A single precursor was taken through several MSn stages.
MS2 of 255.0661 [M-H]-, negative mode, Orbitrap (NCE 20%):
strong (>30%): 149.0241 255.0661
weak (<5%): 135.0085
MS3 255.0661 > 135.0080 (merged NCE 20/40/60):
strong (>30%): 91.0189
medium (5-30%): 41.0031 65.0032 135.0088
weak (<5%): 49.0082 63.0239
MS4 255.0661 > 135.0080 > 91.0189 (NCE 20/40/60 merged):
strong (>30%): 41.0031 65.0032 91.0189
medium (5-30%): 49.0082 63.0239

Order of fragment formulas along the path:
C15H11O4- -(C8H8O)-> C7H3O3- -(CO2)-> C6H3O-
1. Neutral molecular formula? C15H12O4
2. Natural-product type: Shikimates and Phenylpropanoids / Isoflavonoids
3. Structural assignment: c1(C2COc3cc(O)ccc3C2=O)ccc(O)cc1
4. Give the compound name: s-dihydrodaidzein
5. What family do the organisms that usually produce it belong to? Fabaceae
